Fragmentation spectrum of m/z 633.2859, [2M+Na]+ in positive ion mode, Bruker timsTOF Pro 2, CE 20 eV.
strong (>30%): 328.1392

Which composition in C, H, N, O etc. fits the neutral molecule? C14H19N5O3
